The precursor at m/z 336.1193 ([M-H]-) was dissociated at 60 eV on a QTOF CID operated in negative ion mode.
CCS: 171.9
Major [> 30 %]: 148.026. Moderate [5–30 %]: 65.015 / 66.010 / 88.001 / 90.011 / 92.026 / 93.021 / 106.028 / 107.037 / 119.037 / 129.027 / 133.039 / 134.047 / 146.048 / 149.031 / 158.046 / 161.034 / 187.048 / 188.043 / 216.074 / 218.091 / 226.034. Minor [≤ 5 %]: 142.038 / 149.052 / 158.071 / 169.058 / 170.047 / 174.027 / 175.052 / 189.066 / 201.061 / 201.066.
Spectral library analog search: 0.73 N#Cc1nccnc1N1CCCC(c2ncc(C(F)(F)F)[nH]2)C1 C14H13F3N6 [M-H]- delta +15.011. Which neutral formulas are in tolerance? C17H24NO2PS (+0.1 ppm), C12H23ClF3NO4 (-0.6 ppm), C14H14F3N7 (+0.9 ppm); 59 CHNOPSFCl formulas within 10 ppm. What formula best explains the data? C14H14F3N7. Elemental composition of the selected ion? C14H13F3N7-. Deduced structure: FC(F)(F)c1cnc(C2CCCN(c3cncc4nncn34)C2)[nH]1.
